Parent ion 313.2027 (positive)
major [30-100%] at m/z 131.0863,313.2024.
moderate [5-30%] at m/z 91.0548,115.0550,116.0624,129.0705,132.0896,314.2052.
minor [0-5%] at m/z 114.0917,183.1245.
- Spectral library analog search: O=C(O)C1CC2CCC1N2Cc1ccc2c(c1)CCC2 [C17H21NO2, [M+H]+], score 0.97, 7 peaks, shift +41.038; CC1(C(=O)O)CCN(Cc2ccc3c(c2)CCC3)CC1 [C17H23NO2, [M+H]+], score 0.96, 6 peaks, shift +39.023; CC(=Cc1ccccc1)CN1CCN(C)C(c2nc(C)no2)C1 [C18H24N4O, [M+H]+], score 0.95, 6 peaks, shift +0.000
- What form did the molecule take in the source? [M+H]+
- Candidate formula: C18H24N4O
- Write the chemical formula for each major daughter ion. 131.0863 C10H11+; 129.0705 C10H9+; 116.0624 C9H8+; 115.0550 C9H7+; 91.0548 C7H7+
- Structure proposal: OC1(Cn2ccnn2)CCCN(Cc2ccc3c(c2)CCC3)C1
- Which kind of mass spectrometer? Bruker timsTOF Pro 2
- Which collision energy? 20/40/60 eV combined
- Collision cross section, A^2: 173.5
